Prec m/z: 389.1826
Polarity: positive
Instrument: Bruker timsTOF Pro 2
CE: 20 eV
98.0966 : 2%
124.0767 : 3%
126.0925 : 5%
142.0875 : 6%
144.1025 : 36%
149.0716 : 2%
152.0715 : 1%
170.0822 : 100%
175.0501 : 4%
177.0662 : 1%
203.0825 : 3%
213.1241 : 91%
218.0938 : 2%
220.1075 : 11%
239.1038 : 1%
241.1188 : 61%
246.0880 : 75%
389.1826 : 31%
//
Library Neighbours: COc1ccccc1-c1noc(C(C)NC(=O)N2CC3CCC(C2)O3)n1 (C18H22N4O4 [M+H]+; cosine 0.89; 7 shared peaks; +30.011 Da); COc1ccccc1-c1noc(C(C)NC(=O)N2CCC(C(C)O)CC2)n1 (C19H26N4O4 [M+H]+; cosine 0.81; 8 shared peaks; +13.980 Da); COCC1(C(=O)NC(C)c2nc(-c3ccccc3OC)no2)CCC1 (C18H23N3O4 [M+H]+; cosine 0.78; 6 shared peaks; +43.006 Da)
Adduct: [M+H]+
Formula: C19H24N4O5
Fragments: 246.0880 C12H12N3O3+; 220.1075 C11H14N3O2+; 213.1241 C10H17N2O3+; 170.0822 C8H12NO3+; 144.1025 C7H14NO2+
Smiles: N1(C(=O)NC(C)c2nc(-c3ccccc3OC)no2)CCC(C(=O)O)C(C)C1
